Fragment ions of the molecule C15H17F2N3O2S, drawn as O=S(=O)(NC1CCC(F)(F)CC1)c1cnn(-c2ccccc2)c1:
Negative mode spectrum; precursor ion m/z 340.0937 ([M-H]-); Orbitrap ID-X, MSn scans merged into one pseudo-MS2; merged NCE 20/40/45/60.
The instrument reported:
| m/z | Abundance |
| :-: | :-: |
| 50.003 | 15.0 |
| 65.014 | 2.3 |
| 65.040 | 2.7 |
| 92.051 | 100.0 |
| 141.046 | 11.9 |
| 143.061 | 43.1 |
| 340.094 | 8.4 |
